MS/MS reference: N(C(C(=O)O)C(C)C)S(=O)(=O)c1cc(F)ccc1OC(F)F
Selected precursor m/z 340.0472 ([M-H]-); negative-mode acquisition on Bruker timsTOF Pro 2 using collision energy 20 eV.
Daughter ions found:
big peaks (over 30%): 224.9841, 239.9951, 340.0476 | mid-size peaks (5 to 30%): 111.0252, 161.0219, 189.9984, 290.0511 | small peaks (up to 5%): 244.0456
